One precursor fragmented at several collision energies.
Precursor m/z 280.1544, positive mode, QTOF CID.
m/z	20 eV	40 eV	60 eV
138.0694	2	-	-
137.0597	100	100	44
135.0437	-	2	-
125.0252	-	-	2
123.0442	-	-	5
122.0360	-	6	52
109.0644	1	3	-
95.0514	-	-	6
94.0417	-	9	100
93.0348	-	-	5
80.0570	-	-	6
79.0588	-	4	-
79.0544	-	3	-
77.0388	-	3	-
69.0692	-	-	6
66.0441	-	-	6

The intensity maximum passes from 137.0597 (C8H9O2+) at low energy to 94.0417 (C6H6O+) at high energy.
{"adduct": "[M+H]+", "fragments": "137.0597 C8H9O2+, 122.0360 C7H6O2+, 94.0417 C6H6O+", "formula": "C15H21NO4", "smiles": "c1(CNC(=O)COC2CCCC2)ccc(O)c(OC)c1", "name": "2-(cyclopentyloxy)-N-[(4-hydroxy-3-methoxyphenyl)methyl]acetamide"}
